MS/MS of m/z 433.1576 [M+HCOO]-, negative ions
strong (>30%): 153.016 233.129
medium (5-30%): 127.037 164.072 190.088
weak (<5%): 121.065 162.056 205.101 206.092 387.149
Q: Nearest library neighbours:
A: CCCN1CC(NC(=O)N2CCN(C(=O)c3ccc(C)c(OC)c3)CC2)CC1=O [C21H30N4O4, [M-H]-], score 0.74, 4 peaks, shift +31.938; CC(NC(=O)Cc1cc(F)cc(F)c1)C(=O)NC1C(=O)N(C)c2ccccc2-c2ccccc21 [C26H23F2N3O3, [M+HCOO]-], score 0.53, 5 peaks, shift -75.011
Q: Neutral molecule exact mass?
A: 388.1598
Q: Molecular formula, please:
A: C21H22F2N2O3
Q: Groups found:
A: amide, methoxy, benzene ring, piperazine, aryl fluoride
Q: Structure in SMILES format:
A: COc1cc(C(=O)N2CCN(C(=O)Cc3ccc(F)c(F)c3)CC2)ccc1C
Q: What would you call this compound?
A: 2-(3,4-difluorophenyl)-1-[4-(3-methoxy-4-methylbenzoyl)piperazin-1-yl]ethan-1-one
Q: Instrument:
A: Bruker timsTOF Pro 2
Q: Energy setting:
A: 40 eV
Q: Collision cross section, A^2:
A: 202.3
